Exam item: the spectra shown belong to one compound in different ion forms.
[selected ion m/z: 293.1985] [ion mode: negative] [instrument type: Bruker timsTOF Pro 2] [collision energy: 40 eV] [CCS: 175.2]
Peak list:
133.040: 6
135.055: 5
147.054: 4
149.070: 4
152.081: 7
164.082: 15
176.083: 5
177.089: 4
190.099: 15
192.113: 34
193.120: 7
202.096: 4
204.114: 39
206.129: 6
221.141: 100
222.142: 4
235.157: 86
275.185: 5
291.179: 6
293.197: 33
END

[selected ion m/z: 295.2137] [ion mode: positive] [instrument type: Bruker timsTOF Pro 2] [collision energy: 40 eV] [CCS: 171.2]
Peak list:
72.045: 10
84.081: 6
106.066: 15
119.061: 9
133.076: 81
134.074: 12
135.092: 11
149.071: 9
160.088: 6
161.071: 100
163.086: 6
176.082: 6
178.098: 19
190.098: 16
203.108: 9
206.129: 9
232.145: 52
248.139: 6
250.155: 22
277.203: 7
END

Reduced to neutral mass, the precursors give 294.2058 from 293.1985 as [M-H]-; 294.2064 from 295.2137 as [M+H]+.
Molecular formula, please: C15H26N4O2
What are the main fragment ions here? from the [M+H]+ precursor, 250.155 C13H20N3O2+, 232.145 C13H18N3O+, 178.098 C9H12N3O+, 161.071 C9H9N2O+, 133.076 C8H9N2+
Can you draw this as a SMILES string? CCC(O)CN1CCCC(c2n[nH]cc2C(=O)N(C)C)C1
